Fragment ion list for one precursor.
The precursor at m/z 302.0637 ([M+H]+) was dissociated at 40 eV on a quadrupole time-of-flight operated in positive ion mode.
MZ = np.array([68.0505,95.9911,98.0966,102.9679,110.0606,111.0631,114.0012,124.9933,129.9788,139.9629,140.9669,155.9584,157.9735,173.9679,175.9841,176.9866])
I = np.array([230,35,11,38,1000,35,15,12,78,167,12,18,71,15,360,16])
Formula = C11H15N3O3S2
Groups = secondary amine; sulfonamide; thiophene
Smiles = Cc1noc(C)c1CNCc1ccsc1S(N)(=O)=O
Name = 3-({[(3,5-dimethyl-1,2-oxazol-4-yl)methyl]amino}methyl)thiophene-2-sulfonamide
